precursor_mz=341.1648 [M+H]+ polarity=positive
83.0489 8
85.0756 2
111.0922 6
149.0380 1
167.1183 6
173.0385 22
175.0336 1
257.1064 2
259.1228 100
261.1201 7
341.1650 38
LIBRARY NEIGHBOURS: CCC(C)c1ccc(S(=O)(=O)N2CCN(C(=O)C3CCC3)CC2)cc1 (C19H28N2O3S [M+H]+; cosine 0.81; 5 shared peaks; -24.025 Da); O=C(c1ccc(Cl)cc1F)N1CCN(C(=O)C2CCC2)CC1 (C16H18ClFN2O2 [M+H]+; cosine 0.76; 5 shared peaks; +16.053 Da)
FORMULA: C15H24N4O3S
FRAGMENTS: 259.1228 C10H19N4O2S+, 167.1183 C9H15N2O+, 83.0489 C5H7O+
GROUPS: amide, sulfonamide, piperazine, pyrazole
NAME: 1-cyclobutanecarbonyl-4-[(1,3,5-trimethyl-1H-pyrazol-4-yl)sulfonyl]piperazine
SMILES: Cc1nn(C)c(C)c1S(=O)(=O)N1CCN(C(=O)C2CCC2)CC1
INSTRUMENT: Bruker timsTOF Pro 2
COLLISION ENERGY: 20 eV
CCS: 177.5
